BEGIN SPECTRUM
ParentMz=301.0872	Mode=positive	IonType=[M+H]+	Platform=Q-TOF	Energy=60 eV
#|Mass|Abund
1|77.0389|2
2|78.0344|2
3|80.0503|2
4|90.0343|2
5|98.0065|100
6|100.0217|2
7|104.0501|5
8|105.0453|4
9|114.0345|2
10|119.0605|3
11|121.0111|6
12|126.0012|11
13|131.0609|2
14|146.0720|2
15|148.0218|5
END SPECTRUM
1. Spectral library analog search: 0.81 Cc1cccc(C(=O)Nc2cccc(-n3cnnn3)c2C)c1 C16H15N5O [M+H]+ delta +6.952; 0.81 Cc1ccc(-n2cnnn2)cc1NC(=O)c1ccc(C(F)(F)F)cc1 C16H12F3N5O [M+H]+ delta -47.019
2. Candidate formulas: C13H12N6OS (+2.0 ppm), C11H22FO2PS2 (+5.5 ppm), C14H13N4O2P (+7.7 ppm), C10H18FO7P (+8.4 ppm), C15H21ClS2 (+8.7 ppm); 55 CHNOPSFCl formulas within 10 ppm
3. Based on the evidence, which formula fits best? C13H12N6OS
4. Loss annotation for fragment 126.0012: C8H9N5
5. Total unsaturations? 11
6. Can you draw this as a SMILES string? Cc1ncc(C(=O)Nc2cccc(-n3nnnc3C)c2)s1
